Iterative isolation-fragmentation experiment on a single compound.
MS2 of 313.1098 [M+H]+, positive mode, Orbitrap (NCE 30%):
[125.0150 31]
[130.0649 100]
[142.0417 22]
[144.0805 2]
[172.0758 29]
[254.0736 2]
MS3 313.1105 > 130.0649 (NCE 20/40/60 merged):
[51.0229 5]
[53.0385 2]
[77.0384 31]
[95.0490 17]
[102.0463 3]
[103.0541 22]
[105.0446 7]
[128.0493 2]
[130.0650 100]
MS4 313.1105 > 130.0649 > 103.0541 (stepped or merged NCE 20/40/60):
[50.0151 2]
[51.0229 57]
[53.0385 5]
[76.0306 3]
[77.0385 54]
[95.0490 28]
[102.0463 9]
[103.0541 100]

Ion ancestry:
C18H18ClN2O+ -(C9H10ClNO)-> C9H8N+ -(CHN)-> C8H7+
{"formula": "C18H17ClN2O", "smiles": "O=C(CCc1ccc2cc[nH]c2c1)NCc1cccc(Cl)c1", "name": "N-[(3-CHLOROPHENYL)METHYL]-3-(1H-INDOL-6-YL)PROPANAMIDE"}
